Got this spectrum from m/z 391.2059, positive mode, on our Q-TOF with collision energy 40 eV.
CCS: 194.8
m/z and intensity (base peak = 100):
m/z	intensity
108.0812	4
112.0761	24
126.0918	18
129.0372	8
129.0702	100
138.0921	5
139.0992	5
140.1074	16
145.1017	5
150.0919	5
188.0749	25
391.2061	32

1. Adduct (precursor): [M+H]+
2. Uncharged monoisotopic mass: 390.1977
3. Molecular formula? C21H30N2O3S
4. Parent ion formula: C21H31N2O3S+
5. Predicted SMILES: C1COC2(CCS(=O)(=NC)CC2)CN1C(=O)CC1CCc2ccccc2C1
